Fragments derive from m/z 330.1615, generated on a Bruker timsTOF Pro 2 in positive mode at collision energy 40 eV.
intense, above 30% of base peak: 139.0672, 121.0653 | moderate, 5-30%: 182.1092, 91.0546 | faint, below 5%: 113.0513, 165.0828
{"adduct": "[M+H]+", "neutral_mass": "329.1540", "formula": "C18H20FN3O2", "rdbe": "10", "smiles": "COc1cccc(CC(=O)N2CCN(c3ncccc3F)CC2)c1"}
